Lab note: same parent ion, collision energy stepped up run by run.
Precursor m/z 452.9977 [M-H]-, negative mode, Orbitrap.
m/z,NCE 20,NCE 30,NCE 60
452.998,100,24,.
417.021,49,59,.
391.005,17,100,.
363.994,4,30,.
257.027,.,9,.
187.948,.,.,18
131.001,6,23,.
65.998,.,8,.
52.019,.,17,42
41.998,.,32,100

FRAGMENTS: 417.021 C18H13N2O6S2-; 187.948 C5H2NO3S2-; 131.001 C4H4ClN2O-; 52.019 C3H2N-
FORMULA: C18H15ClN2O6S2
NAME: Sitaxsentan
SMILES: Cc1cc2c(cc1CC(=O)c1sccc1S(=O)(=O)Nc1onc(C)c1Cl)OCO2
